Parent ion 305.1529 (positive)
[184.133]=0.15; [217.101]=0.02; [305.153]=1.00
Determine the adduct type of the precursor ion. [M+H]+. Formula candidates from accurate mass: C13H24N2O4S (-0.2 ppm), C13H22ClFN4O (-3.3 ppm), C8H19F3N6O3 (-4.8 ppm); 14 CHNOPSFCl formulas within 5 ppm. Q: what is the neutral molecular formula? C13H24N2O4S. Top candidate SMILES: C(C1COCCO1)N1CCCC(NS(=O)(=O)C2CC2)C1. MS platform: Orbitrap ID-X. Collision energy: NCE 20.
